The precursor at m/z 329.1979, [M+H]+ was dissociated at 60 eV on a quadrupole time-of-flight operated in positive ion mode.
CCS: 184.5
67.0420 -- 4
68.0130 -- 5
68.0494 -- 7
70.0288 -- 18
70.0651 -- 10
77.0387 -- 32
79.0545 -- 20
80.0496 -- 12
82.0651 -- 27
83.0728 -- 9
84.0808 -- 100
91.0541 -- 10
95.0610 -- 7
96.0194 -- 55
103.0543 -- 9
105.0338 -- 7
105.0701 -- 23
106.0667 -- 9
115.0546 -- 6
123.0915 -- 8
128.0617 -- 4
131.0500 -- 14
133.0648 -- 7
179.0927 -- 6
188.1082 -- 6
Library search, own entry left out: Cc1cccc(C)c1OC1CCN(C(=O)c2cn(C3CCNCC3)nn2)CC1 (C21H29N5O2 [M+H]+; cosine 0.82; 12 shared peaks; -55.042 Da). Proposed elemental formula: C18H24N4O2. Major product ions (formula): 131.0500 C9H7O+; 105.0701 C8H9+; 96.0194 C3H2N3O+; 84.0808 C5H10N+; 82.0651 C5H8N+; 79.0545 C6H7+; 77.0387 C6H5+; 70.0288 C3H4NO+. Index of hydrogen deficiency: 9. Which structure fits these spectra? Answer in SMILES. CC(C)(C)n1cc(C(=O)N2CCCC2COc2ccccc2)nn1.
